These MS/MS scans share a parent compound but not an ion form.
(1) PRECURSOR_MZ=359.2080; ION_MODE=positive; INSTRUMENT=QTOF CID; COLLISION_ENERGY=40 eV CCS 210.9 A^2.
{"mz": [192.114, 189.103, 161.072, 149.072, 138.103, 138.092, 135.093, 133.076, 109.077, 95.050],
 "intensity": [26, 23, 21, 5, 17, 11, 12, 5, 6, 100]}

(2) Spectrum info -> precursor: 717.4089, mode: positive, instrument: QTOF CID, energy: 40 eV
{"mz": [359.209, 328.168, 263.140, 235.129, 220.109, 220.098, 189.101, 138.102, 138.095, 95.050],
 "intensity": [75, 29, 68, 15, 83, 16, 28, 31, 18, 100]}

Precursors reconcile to 358.2007 from 359.2080 as [M+H]+; 358.2008 from 717.4089 as [2M+H]+.
{"formula": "C19H26N4O3", "fragments": "from the [2M+H]+ precursor, 359.209 C19H27N4O3+, 263.140 C14H19N2O3+, 220.109 C11H14N3O2+, 138.102 C7H12N3+, 95.050 C6H7O+", "smiles": "CCN(Cc1occc1C)C(=O)C1CC(=O)N(C)C1c1cnn(C)c1C"}
